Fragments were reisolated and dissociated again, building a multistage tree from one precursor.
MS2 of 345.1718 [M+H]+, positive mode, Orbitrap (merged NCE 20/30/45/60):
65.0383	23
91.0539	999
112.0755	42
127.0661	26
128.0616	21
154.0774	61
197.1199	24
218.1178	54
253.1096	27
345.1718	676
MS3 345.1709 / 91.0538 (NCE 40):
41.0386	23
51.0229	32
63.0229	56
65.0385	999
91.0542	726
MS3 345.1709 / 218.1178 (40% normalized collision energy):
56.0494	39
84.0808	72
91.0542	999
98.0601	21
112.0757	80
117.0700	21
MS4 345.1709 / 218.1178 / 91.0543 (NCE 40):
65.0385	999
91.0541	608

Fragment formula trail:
C18H22FN4O2+, minus C11H15FN4O2 gives C7H7+
C18H22FN4O2+, minus C5H6FN3 gives C13H16NO2+, minus C6H9NO2 gives C7H7+
formula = C18H21FN4O2
smiles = O=C(COCc1ccccc1)N1CCN(c2ncnc(C)c2F)CC1
